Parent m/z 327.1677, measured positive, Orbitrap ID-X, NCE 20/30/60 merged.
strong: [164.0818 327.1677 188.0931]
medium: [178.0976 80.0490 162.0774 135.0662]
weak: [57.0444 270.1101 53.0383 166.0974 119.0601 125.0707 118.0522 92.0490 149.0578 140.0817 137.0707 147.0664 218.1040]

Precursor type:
[M+H]+
MolecularFormula:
C15H18N8O
Canonical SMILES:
Cc1nnc2ccc(N3CC(N(C)c4nccn(C)c4=O)C3)nn12
